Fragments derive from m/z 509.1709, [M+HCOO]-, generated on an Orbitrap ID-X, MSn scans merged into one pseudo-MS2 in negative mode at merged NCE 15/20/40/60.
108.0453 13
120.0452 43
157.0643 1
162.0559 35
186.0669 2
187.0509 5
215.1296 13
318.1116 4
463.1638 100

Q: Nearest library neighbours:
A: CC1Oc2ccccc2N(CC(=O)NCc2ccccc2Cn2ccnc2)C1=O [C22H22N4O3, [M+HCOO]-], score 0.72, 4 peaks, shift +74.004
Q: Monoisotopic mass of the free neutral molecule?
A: 464.1728
Q: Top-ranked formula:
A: C24H25ClN6O2
Q: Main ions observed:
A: 463.1638 C24H24ClN6O2-, 318.1116 C15H17ClN5O-, 162.0559 C9H8NO2-, 120.0452 C7H6NO-, 108.0453 C6H6NO-
Q: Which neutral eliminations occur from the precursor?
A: CH2O2 (formic acid from the adduct) to 463.1638
Q: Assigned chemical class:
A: Piperazines
Q: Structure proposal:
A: C=CC(=O)Nc1cccc(Oc2nc(Nc3ccc(N4CCN(C)CC4)cc3)ncc2Cl)c1
